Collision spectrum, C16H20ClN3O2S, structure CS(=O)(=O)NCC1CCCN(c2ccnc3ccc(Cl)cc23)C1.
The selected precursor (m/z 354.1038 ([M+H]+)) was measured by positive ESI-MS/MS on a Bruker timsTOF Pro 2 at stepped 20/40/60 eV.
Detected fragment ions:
0-5%: 274.1113 [C15H17ClN3+], 178.0331, 156.0686 [C10H8N2+], 163.0189, 164.0259 [C9H7ClN+], 203.0379 [C11H8ClN2+], 177.0343
5-30%: 191.0379 [C10H8ClN2+], 217.0535 [C12H10ClN2+], 179.0375 [C9H8ClN2+], 205.0502
30-100%: 354.1048 [C16H21ClN3O2S+], 245.0846 [C14H14ClN2+]
CCS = 175.4
